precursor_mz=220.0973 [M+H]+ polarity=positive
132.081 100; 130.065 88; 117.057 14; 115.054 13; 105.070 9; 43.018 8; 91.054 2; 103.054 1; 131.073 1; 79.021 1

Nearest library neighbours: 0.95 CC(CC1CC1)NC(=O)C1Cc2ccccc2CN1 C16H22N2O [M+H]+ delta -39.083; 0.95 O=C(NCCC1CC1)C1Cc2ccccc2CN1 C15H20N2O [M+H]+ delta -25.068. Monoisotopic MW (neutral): 219.0895. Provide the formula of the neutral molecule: C12H13NO3. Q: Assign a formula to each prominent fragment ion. 132.081 C9H10N+, 130.065 C9H8N+, 117.057 C8H7N+, 115.054 C9H7+, 105.070 C8H9+, 43.018 C2H3O+. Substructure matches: carboxylic acid, amide, benzene ring. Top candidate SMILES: CC(=O)N1Cc2ccccc2CC1C(=O)O. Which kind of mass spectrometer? Orbitrap ID-X. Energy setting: 60% (normalized).
